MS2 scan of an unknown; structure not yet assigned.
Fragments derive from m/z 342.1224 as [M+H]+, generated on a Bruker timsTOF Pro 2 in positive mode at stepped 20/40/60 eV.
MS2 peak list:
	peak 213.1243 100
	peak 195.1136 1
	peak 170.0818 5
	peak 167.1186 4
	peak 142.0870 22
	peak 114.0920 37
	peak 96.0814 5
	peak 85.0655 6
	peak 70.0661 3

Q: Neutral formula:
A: C15H20ClN3O4
Q: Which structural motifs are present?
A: amide, lactam, alcohol, pyridine, aryl chloride
Q: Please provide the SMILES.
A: O=C(CN1CCCCC(O)C1=O)NCCOc1ccc(Cl)cn1
Q: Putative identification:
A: N-{2-[(5-chloropyridin-2-yl)oxy]ethyl}-2-(3-hydroxy-2-oxoazepan-1-yl)acetamide
